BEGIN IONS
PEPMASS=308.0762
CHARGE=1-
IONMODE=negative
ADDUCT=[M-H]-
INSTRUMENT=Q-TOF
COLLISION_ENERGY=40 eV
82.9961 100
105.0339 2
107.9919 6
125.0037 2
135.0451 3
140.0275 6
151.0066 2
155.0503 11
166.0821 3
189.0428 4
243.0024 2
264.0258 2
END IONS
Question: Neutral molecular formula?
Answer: C15H16FNO3S
Question: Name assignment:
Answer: N-[1-(2-fluoro-4,5-dimethoxyphenyl)ethyl]thiophene-2-carboxamide
Question: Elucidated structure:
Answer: COc1cc(F)c(C(C)NC(=O)c2cccs2)cc1OC
